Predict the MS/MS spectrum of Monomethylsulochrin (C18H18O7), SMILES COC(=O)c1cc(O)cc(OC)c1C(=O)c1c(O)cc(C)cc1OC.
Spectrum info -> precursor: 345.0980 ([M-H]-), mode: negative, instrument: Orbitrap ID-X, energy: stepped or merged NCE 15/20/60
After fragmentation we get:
strong (>30%): 166.0269 181.0505
medium (5-30%): 122.0374 123.0087 138.0322 313.0701 345.0957
weak (<5%): 95.0138
